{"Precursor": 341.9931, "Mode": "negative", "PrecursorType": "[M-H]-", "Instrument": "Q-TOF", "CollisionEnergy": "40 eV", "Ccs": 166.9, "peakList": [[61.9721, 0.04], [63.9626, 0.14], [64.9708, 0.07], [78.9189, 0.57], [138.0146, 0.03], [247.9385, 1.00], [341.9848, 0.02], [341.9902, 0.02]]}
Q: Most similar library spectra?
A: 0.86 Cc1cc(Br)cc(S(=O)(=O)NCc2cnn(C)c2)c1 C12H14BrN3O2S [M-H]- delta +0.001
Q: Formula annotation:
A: C12H14BrN3O2S
Q: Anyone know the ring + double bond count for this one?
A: 7
Q: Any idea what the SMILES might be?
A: Cc1c(Br)cccc1S(=O)(=O)NCc1cnn(C)c1
